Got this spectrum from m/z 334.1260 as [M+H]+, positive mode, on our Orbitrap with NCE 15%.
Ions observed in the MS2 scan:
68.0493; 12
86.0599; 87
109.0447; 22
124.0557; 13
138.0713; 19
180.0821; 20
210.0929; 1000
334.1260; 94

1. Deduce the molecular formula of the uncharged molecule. C18H17F2NO3
2. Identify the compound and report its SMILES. OCC12COC(c3ccc(F)cc3)N1C(c1ccc(F)cc1)OC2
